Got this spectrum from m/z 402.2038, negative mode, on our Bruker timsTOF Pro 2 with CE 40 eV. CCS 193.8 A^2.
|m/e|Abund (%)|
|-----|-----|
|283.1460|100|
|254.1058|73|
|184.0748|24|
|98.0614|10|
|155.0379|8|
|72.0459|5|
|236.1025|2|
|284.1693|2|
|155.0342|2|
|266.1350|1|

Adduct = [M+HCOO]-
Formula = C20H27N3O3
Smiles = c12ccccc1n(CC)cc2CC(=O)N1CCCC(O)(CC(=O)NC)C1
